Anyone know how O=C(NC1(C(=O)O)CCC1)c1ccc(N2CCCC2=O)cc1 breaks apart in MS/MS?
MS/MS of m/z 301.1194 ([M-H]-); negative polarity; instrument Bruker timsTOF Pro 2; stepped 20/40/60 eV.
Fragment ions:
strong (>30%): 229.098 [C13H13N2O2-] 301.119 [C16H17N2O4-]
medium (5-30%): 160.077 [C10H10NO-] 202.087 [C12H12NO2-] 257.129 [C15H17N2O2-] 273.087 [C14H13N2O4-]
